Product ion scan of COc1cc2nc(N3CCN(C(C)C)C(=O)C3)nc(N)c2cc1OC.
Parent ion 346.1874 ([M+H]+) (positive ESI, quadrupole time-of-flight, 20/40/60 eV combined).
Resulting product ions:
|| mass || rel_int ||
|| 177.068 || 30 ||
|| 189.073 || 26 ||
|| 203.094 || 50 ||
|| 204.079 || 63 ||
|| 205.078 || 32 ||
|| 217.084 || 96 ||
|| 218.081 || 38 ||
|| 231.089 || 192 ||
|| 233.104 || 299 ||
|| 245.104 || 152 ||
|| 247.120 || 190 ||
|| 259.120 || 41 ||
|| 261.118 || 333 ||
|| 262.139 || 23 ||
|| 318.194 || 53 ||
|| 346.189 || 1000 ||
